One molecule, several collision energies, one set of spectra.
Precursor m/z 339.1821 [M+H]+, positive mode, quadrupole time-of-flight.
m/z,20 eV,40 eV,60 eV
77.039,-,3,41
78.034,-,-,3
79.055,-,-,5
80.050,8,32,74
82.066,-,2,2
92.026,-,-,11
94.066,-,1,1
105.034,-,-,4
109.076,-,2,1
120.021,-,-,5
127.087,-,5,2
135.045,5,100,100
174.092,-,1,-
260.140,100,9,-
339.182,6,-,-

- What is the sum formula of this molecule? C19H22N4O2
- Compound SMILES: COc1ccccc1-c1nc(C2CCN(Cc3cc[nH]c3)CC2)no1
- Identify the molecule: 4-[5-(2-methoxyphenyl)-1,2,4-oxadiazol-3-yl]-1-[(1H-pyrrol-3-yl)methyl]piperidine
